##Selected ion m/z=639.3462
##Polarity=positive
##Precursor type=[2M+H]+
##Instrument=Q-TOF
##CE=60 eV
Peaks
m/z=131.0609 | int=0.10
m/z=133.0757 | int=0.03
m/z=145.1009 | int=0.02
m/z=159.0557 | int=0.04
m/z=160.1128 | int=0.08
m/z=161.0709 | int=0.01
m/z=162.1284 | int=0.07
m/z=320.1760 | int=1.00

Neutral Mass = 319.1685
Formula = C20H21N3O
Smiles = CC1CC(c2ccccc2)CN1C(=O)Cc1c[nH]c2ncccc12
